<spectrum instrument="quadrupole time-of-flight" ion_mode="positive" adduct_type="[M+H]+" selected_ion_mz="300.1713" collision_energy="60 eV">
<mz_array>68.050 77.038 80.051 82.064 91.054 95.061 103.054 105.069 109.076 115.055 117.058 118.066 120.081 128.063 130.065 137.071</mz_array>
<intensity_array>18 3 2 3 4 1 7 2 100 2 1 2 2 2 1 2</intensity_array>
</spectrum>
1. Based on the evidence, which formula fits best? C17H21N3O2
2. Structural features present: amide; benzene ring; morpholine; pyrazole
3. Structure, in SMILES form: Cc1n[nH]c(C)c1CC(=O)N1CCOC(c2ccccc2)C1
4. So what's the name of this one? 2-(3,5-dimethyl-1H-pyrazol-4-yl)-1-(2-phenylmorpholin-4-yl)ethan-1-one
